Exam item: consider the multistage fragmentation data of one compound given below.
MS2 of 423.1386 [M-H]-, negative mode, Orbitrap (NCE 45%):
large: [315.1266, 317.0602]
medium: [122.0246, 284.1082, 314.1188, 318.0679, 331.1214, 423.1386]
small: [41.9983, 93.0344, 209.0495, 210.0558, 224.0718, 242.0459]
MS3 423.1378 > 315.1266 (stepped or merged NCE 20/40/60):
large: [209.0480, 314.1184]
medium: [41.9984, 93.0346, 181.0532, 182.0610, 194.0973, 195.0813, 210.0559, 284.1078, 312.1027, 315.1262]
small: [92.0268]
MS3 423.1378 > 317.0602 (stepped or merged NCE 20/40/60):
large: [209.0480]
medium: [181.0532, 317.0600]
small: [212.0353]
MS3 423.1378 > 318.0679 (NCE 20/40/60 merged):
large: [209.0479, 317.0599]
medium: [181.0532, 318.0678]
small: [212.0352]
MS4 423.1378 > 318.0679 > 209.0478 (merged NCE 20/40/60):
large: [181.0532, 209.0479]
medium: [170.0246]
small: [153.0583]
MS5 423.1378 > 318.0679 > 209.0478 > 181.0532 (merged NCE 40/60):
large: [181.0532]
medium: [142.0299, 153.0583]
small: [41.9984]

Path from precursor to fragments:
C23H23N2O4S- -(C2H6NO2S)-> C21H17NO2-
C23H23N2O4S- -(C8H10)-> C15H13N2O4S-
C23H23N2O4S- -(C8H9)-> C15H14N2O4S- -(C2H7NO2S)-> C13H7NO2- -(CO)-> C12H7NO-
{"formula": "C23H24N2O4S", "smiles": "CN(C)S(=O)(=O)c1ccc(NC(=O)c2ccc(OCCc3ccccc3)cc2)cc1"}
